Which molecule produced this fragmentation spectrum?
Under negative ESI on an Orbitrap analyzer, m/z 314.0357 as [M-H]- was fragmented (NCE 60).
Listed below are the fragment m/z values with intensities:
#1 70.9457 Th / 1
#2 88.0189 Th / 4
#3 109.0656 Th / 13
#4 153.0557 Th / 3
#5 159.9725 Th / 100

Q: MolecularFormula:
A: C14H15Cl2NO3
Q: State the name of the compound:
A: (1R,2S)-VU0155041
Q: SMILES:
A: O=C(O)C1CCCCC1C(=O)Nc1cc(Cl)cc(Cl)c1
